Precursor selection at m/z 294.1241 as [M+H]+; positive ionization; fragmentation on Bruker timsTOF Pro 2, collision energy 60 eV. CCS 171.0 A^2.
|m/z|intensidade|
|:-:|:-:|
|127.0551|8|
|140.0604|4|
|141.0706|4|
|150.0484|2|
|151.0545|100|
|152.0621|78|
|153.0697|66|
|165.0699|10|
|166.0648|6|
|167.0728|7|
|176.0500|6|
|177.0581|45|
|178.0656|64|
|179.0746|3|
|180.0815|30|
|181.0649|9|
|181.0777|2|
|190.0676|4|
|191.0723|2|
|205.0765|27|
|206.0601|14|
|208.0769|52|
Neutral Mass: 293.1164
Precursor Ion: C17H16N3O2+
Formula: C17H15N3O2
Rdbe: 12
Groups: amide, benzene ring, pyrimidine
Smiles: CNC(=O)Cc1nc2ccc(-c3ccccc3)cc2c(=O)[nH]1
